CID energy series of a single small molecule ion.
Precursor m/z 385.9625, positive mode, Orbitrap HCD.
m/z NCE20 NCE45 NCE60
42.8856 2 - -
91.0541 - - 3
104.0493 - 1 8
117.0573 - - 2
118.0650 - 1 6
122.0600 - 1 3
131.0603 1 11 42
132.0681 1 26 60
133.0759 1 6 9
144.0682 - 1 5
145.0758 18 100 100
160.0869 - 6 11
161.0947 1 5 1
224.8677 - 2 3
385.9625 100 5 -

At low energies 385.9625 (C13H13BrN3O2S2+) dominates the spectrum; 145.0758 (C9H9N2+) does so at high energies.
adduct: [M+H]+
fragments: 160.0869 C9H10N3+; 145.0758 C9H9N2+; 132.0681 C8H8N2+; 131.0603 C8H7N2+
formula: C13H12BrN3O2S2
smiles: O=S(=O)(NCCc1c[nH]c2ncccc12)c1ccc(Br)s1
name: 5-BROMO-N-(2-{1H-PYRROLO[2,3-B]PYRIDIN-3-YL}ETHYL)THIOPHENE-2-SULFONAMIDE
